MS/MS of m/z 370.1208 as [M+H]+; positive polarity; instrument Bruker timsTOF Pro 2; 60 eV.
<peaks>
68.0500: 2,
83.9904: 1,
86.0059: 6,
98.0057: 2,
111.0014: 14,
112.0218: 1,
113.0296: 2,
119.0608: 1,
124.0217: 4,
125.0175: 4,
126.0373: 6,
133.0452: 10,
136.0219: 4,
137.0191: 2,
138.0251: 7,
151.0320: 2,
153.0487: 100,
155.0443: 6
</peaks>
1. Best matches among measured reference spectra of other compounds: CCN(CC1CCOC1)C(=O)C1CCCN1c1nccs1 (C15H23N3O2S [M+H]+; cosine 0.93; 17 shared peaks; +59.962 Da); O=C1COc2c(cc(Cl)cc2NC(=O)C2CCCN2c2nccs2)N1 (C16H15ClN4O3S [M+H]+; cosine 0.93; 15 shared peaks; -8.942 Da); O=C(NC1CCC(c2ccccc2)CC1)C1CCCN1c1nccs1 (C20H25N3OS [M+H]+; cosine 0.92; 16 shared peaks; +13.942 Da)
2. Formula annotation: C17H18F3N3OS
3. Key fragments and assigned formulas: 153.0487 C7H9N2S+, 138.0251 C6H6N2S+, 136.0219 C7H6NS+, 133.0452 C9H6F+, 126.0373 C6H8NS+, 124.0217 C6H6NS+, 111.0014 C4H3N2S+, 86.0059 C3H4NS+
4. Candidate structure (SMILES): CC(NC(=O)C1CCCN1c1nccs1)c1ccccc1C(F)(F)F
5. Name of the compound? 1-(1,3-thiazol-2-yl)-N-{1-[2-(trifluoromethyl)phenyl]ethyl}pyrrolidine-2-carboxamide
